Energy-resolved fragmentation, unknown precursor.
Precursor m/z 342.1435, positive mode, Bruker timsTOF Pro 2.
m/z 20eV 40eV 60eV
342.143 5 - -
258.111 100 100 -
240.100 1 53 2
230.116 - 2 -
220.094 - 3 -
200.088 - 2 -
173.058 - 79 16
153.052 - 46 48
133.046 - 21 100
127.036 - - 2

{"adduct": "[M+H]+", "fragments": "258.111 C13H15F3NO+; 240.100 C13H13F3N+; 173.058 C9H8F3+", "formula": "C16H18F3N3O2", "smiles": "Cc1noc(C2CC(O)CN2CCc2cccc(C(F)(F)F)c2)n1"}
